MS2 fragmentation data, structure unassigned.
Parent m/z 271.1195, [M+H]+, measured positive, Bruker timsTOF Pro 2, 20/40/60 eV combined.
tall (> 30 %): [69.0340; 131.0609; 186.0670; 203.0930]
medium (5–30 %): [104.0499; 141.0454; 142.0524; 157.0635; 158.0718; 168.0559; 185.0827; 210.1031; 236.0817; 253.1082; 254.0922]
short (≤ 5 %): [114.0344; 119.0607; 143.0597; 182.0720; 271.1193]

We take [M+H]+, so the intact neutral weighs 271.1195 - 1.0073 = 270.1122 Da.
Mass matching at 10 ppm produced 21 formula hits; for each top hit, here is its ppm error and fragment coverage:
C14H14N4O2 +2.0 ppm, 96%
C12H19N2O3P -4.1 ppm, 90%
C13H19ClN2O2 -4.7 ppm, 77%
Formula C14H14N4O2 matches the most product ion signal (+2.0 ppm, 10 rings plus double bonds).
How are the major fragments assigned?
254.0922 C14H12N3O2+, loss of ammonia (H3N)
236.0817 C14H10N3O+, loss of H5NO
210.1031 C13H12N3+, loss of CH3NO2
203.0930 C10H11N4O+, loss of C4H4O
186.0670 C10H8N3O+, loss of C4H7NO
158.0718 C9H8N3+, loss of C5H7NO2
69.0340 C4H5O+, loss of C10H10N4O
Putative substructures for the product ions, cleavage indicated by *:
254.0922 *C(=O)c1ccn(-c2ccccc2NC(=O)C2CC2)n1
203.0930 *Nc1ccccc1-n1ccc(C(N)=O)n1
186.0670 *c1ccccc1-n1ccc(C(N)=O)n1
158.0718 *Nc1ccccc1-n1ccc(*)n1
What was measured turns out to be NC(=O)c1ccn(-c2ccccc2NC(=O)C2CC2)n1, i.e. C14H14N4O2.
